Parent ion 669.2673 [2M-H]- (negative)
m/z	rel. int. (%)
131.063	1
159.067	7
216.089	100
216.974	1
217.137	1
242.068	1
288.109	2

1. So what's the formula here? C18H17N5O2
2. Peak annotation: 216.089 C10H10N5O-, 159.067 C8H7N4-
3. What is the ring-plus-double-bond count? 13
4. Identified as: 2-phenyl-N-({[4-(4H-1,2,4-triazol-3-yl)phenyl]carbamoyl}methyl)acetamide
5. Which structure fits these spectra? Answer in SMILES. O=C(Cc1ccccc1)NCC(=O)Nc1ccc(-c2nnc[nH]2)cc1
6. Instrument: Bruker timsTOF Pro 2
7. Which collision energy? 60 eV
8. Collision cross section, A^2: 244.8
